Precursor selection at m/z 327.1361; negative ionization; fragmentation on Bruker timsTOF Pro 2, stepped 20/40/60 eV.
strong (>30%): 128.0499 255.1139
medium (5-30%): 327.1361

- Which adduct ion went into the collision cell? [M-H]-
- Which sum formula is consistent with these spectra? C18H20N2O4
- Molecular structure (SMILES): O=C(O)CCN(CC1CCCO1)C(=O)c1cncc2ccccc12
